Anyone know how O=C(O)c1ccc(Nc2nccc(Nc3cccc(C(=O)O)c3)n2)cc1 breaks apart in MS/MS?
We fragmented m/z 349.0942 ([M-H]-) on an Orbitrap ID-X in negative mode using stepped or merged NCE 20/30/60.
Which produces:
strong (>30%): 117.0452 261.1127 [C16H13N4-] 305.1024 [C17H13N4O2-] 349.0919 [C18H13N4O4-]
medium (5-30%): 161.0348 185.0824
weak (<5%): 67.0298
